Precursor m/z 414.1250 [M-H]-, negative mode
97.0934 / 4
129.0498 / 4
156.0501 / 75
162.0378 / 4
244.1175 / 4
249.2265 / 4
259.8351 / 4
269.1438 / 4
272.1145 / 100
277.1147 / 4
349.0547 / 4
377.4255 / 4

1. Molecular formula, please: C19H21N5O4S
2. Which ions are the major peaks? 272.1145 C13H14N5O2-; 156.0501 C7H10NOS-
3. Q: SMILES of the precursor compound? CCC(CS(=O)(=O)c1ccccc1)NC(=O)c1cnn(-c2ccc(=O)[nH]n2)c1C
4. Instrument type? Bruker timsTOF Pro 2
5. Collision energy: 60 eV
6. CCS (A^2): 203.9
